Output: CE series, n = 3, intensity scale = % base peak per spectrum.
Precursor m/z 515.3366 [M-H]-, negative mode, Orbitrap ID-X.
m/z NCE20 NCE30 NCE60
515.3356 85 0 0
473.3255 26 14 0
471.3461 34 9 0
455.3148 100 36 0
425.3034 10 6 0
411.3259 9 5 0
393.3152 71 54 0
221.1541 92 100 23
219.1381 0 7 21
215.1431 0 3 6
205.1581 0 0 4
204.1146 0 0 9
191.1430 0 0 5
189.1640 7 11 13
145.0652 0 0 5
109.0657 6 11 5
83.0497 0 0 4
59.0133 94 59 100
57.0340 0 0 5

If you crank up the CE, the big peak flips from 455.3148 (C29H43O4-) to 59.0133 (C2H3O2-).
Question: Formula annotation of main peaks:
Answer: 473.3255 C29H45O5-; 471.3461 C30H47O4-; 455.3148 C29H43O4-; 393.3152 C28H41O-; 221.1541 C14H21O2-; 219.1381 C14H19O2-; 189.1640 C14H21-; 109.0657 C7H9O-
Question: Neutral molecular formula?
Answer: C31H48O6
Question: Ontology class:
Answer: Steroids and steroid derivatives / Steroid esters
Question: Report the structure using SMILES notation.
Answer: CC(=O)OC1CC2(C)C(CC(O)C3C4(C)CCC(O)C(C)C4CCC32C)C1=C(CCC=C(C)C)C(=O)O
Question: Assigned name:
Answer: fusidic acid
